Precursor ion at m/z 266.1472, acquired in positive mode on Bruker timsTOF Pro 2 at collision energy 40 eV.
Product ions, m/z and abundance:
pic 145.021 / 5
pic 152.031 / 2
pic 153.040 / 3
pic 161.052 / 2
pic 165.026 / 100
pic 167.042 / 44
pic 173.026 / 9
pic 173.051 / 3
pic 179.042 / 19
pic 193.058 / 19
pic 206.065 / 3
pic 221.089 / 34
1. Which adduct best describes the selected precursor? [M+H]+
2. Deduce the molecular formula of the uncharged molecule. C14H17F2N3
3. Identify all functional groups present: tertiary amine; aniline nitrogen; nitrile; benzene ring; piperidine; aryl fluoride
4. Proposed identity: 4-[4-(dimethylamino)piperidin-1-yl]-3,5-difluorobenzonitrile
5. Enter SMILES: CN(C)C1CCN(c2c(F)cc(C#N)cc2F)CC1
